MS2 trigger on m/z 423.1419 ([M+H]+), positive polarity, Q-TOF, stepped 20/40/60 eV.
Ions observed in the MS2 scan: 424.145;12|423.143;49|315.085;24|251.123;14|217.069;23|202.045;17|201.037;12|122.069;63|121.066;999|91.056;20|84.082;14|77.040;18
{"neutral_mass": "422.1334", "precursor_ion": "C20H27N2O4S2+", "fragments": "121.066 C8H9O+", "diagnostic_ions": "121.066 = methoxybenzyl", "formula": "C20H26N2O4S2", "rdbe": "9", "groups": "amide; methoxy; sulfonamide; benzene ring; piperidine; thiophene", "smiles": "COc1ccc(CN(C)C(=O)Cc2ccc(S(=O)(=O)N3CCCCC3)s2)cc1"}
